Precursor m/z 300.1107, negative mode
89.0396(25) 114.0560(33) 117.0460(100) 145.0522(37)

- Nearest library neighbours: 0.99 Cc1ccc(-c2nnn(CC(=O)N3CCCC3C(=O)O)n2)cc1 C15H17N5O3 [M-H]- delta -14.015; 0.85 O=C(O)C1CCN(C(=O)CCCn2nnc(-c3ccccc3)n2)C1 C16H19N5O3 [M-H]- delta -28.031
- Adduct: [M-H]-
- Neutral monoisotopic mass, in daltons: 301.1175
- Deduce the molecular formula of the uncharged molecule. C14H15N5O3
- Resolved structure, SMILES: O=C(O)C1CCCN1C(=O)Cn1nnc(-c2ccccc2)n1
- MS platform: Bruker timsTOF Pro 2
- Energy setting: 40 eV
- Collision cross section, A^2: 177.7
